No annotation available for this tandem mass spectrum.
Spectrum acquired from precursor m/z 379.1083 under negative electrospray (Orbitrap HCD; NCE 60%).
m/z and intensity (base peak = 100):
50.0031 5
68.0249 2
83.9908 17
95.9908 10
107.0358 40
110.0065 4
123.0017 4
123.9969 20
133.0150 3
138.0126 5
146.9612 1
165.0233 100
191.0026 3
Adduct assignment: [M-H]-. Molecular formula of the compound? C17H16N8OS. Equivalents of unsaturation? 14. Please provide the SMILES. n1cnn(Cc2ccccc2CNC(=O)Nc2cn[nH]c2-c2nccs2)c1.
